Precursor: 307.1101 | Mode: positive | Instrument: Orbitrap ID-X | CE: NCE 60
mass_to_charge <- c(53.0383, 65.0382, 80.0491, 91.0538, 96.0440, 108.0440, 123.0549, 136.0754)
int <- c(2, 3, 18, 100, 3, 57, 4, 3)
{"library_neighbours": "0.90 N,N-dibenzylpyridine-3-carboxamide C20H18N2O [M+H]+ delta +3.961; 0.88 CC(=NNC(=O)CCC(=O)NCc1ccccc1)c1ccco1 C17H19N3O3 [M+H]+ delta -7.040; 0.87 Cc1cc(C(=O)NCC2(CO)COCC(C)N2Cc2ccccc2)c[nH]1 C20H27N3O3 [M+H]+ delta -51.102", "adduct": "[M+H]+", "formula": "C15H18N2O3S", "smiles": "CCOc1ncccc1CNS(=O)(=O)Cc1ccccc1", "name": "N-[(2-ETHOXYPYRIDIN-3-YL)METHYL]-1-PHENYLMETHANESULFONAMIDE"}
